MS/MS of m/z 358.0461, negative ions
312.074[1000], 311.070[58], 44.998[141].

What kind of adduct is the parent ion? [M+Cl]-. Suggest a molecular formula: C16H12F3NO3. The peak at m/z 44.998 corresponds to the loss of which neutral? C15H11ClF3NO. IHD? 10. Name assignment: N-[3-(trifluoromethyl)benzyl]-1,3-benzodioxole-5-carboxamide. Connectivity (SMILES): c1(C(=O)NCc2cccc(C(F)(F)F)c2)ccc2c(c1)OCO2. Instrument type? Orbitrap ID-X. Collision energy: NCE 15%.
